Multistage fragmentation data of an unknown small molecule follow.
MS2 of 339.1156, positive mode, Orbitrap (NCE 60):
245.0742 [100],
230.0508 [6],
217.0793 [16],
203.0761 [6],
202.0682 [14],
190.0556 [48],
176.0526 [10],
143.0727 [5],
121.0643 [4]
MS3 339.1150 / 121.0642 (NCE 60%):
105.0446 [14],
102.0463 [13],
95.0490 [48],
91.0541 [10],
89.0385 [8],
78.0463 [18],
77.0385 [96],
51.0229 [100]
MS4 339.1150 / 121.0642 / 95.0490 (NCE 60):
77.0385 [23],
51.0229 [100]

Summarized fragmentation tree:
C19H19N2O2S+, minus C11H10N2OS gives C8H9O+, minus C2H2 gives C6H7O+
What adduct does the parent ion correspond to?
[M+H]+
Molecular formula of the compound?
C19H18N2O2S
Structure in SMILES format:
Cc1nc(-c2ccc(NC(=O)C(C)Oc3ccccc3)cc2)cs1
Which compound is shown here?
N-[4-(2-methyl-1,3-thiazol-4-yl)phenyl]-2-phenoxypropanamide
